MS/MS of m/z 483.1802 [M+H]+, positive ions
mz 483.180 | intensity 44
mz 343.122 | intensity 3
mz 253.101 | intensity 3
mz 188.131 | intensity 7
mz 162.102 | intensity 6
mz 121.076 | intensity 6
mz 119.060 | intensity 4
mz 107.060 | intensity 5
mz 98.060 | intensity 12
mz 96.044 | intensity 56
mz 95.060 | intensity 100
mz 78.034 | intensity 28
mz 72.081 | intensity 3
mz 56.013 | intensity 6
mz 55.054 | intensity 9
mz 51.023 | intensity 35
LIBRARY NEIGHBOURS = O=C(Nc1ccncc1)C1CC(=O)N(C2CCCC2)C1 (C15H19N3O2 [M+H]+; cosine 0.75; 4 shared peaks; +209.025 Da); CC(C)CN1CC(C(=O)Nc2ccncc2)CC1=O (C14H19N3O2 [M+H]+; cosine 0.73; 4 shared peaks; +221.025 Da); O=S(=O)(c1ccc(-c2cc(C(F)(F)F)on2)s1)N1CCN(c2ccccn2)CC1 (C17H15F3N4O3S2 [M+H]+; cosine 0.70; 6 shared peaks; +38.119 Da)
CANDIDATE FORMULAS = C28H28F2O3S (+0.4 ppm), C23H26N6O4S (-1.5 ppm), C26H28ClFN4S (+4.6 ppm); 168 CHNOPSFCl formulas within 5 ppm
FORMULA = C23H26N6O4S
NAME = 1-{2-METHYL-5-[5-(PYRROLIDINE-1-CARBONYL)-1,2,4-OXADIAZOL-3-YL]BENZENESULFONYL}-4-(PYRIDIN-2-YL)PIPERAZINE
SMILES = Cc1ccc(-c2noc(C(=O)N3CCCC3)n2)cc1S(=O)(=O)N1CCN(c2ccccn2)CC1
INSTRUMENT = Orbitrap ID-X, MSn scans merged into one pseudo-MS2
COLLISION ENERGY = merged NCE 20/40/45/60
